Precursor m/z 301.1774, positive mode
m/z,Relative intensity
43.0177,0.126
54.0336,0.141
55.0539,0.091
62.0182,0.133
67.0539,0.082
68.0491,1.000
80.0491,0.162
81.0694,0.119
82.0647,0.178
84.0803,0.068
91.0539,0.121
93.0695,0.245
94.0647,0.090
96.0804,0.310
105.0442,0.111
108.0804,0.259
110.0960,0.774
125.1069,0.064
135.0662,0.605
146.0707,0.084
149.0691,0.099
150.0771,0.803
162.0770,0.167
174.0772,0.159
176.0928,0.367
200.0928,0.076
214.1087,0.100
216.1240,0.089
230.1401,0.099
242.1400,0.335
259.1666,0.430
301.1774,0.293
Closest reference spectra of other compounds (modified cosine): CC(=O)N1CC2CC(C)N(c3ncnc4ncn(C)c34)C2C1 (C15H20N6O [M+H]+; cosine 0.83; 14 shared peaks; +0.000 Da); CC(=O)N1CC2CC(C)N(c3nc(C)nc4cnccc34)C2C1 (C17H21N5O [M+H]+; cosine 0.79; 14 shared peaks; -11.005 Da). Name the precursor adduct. [M+H]+. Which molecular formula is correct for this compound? C15H20N6O. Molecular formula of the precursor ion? C15H21N6O+. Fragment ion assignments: 259.1666 C13H19N6+, 242.1400 C13H16N5+, 176.0928 C8H10N5+, 150.0771 C6H8N5+, 135.0662 C6H7N4+, 110.0960 C7H12N+, 96.0804 C6H10N+, 68.0491 C4H6N+. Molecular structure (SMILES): CC(=O)N1CC2CC(C)N(c3ccc4nnc(C)n4n3)C2C1. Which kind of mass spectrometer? Orbitrap ID-X. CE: NCE 60%.
